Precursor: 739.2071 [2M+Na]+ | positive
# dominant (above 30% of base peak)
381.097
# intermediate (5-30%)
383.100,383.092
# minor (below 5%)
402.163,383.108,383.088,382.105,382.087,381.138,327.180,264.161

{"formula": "C19H19ClN2O3", "fragments": "381.097 C19H19ClN2NaO3+", "instrument": "Bruker timsTOF Pro 2", "collision_energy": "40 eV", "ccs": "267.9"}
